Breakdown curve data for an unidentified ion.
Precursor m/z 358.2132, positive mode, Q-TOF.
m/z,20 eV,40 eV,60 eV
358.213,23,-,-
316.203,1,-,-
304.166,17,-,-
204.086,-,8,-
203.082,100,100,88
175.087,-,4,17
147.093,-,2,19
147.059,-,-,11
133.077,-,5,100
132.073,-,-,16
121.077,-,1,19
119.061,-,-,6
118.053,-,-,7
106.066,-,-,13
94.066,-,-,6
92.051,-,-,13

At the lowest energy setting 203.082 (C11H11N2O2+) is the base peak; at the highest, 133.077 (C8H9N2+) is.
Adduct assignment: [M+H]+. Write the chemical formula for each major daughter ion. 304.166 C16H22N3O3+; 203.082 C11H11N2O2+; 175.087 C10H11N2O+; 147.093 C9H11N2+; 133.077 C8H9N2+; 121.077 C7H9N2+; 106.066 C7H8N+; 92.051 C6H6N+. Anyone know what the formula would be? C20H27N3O3. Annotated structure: C1(COC2CCCN(C(=O)c3ccc4c(c3)NC(=O)CCN4C)C2)CC1. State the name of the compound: 8-[3-(cyclopropylmethoxy)piperidine-1-carbonyl]-5-methyl-2,3,4,5-tetrahydro-1H-1,5-benzodiazepin-2-one.
